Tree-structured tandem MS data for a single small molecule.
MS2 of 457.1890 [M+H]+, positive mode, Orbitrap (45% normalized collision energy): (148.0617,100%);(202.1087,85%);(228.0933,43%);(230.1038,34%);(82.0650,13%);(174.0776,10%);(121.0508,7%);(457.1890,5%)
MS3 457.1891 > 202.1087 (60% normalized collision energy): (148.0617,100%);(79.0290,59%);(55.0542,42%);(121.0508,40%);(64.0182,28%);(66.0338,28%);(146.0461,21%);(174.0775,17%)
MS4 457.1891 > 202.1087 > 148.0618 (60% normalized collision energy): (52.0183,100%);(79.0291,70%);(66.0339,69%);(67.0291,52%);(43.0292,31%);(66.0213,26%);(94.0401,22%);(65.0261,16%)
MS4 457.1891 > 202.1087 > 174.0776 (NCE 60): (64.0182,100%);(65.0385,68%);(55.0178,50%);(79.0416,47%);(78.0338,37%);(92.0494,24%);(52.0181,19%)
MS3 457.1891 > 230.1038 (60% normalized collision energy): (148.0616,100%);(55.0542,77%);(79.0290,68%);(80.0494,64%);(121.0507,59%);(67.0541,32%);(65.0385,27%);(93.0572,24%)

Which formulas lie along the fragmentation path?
C24H22FN8O+ -(C14H10FN3O)-> C10H12N5+ -(C4H6)-> C6H6N5+
C24H22FN8O+ -(C14H10FN3O)-> C10H12N5+ -(C2H4)-> C8H8N5+
C24H22FN8O+ -(C13H10FN3)-> C11H12N5O+
{"formula": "C24H21FN8O", "smiles": "O=C(Nc1ccc2nc(-c3cccc(F)c3)[nH]c2c1)C1CCN(c2ccc3nncn3n2)CC1"}
